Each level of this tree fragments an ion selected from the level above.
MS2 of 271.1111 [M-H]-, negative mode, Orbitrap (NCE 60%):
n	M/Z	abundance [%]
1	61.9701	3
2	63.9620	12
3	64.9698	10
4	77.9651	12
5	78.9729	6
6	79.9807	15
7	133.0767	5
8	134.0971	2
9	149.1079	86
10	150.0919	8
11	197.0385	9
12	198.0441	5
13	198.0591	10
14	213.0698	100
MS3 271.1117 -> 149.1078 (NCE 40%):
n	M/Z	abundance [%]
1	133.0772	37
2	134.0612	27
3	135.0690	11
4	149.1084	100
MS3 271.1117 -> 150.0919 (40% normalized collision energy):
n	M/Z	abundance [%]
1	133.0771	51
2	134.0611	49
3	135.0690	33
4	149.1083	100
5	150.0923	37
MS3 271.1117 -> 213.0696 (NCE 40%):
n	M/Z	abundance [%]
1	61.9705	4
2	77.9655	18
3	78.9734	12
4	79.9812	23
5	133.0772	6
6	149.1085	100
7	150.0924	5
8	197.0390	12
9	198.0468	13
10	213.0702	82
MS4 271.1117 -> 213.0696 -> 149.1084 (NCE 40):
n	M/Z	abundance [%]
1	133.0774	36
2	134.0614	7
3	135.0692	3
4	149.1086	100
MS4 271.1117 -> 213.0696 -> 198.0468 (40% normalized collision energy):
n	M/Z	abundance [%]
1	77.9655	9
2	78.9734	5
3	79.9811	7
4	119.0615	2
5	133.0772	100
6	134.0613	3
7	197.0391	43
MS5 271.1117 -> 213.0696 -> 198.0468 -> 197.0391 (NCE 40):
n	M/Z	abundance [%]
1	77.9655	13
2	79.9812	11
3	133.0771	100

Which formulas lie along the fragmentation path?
C12H19N2O3S- -(C3H6O)-> C9H13N2O2S- -(CH3)-> C8H10N2O2S- -(H)-> C8H9N2O2S-
formula	C12H20N2O3S
smiles	CC(O)CNS(=O)(=O)c1ccc(C(C)(C)C)nc1
